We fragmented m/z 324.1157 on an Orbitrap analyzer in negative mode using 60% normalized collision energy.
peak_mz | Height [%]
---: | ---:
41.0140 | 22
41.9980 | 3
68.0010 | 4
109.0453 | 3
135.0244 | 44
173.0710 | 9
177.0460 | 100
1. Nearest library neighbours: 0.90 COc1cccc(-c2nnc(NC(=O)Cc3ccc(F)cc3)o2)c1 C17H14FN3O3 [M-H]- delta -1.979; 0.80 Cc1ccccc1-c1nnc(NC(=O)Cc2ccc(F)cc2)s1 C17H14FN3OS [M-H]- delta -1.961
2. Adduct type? [M-H]-
3. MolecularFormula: C18H16FN3O2
4. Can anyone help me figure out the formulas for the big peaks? 68.0010 C2N2O-, 41.9980 CNO-, 41.0140 CHN2-
5. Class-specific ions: 41.9980 = cyanate
6. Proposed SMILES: Cc1ccc(C)c(-c2nnc(NC(=O)Cc3ccc(F)cc3)o2)c1
